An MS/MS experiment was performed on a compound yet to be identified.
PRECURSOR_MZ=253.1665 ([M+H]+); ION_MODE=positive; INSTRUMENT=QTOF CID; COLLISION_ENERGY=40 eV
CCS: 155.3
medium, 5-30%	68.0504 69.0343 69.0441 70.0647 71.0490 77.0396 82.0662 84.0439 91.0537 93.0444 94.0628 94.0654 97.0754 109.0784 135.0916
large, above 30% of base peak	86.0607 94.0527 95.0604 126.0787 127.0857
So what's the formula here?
C12H20N4O2
2D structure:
C1(OCC)CC(NC2COCC2n2ccnn2)C1
